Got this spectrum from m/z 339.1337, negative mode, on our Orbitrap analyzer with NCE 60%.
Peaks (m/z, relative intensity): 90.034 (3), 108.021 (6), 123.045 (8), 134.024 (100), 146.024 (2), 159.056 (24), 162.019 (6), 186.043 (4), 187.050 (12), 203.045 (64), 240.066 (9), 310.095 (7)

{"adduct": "[M-H]-", "neutral_mass": "340.1423", "precursor_ion": "C19H19N2O4-", "fragments": "310.095 C17H14N2O4-; 203.045 C10H7N2O3-; 187.050 C10H7N2O2-; 186.043 C10H6N2O2-; 159.056 C9H7N2O-; 123.045 C7H7O2-; 108.021 C6H4O2-", "formula": "C19H20N2O4", "rdbe": "11", "groups": "phenol; methoxy; benzene ring; pyrazole", "smiles": "CCOc1ccc(-c2n[nH]c(C)c2Oc2cccc(OC)c2)c(O)c1"}
